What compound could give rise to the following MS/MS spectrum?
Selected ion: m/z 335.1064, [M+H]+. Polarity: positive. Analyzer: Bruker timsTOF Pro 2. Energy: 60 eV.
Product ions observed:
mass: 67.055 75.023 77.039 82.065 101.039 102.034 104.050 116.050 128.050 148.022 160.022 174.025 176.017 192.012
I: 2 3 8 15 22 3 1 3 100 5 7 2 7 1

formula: C16H18N2O4S
smiles: COC(=O)C1(NS(=O)(=O)c2cccc3cccnc23)CCCC1
name: methyl 1-(quinoline-8-sulfonamido)cyclopentane-1-carboxylate
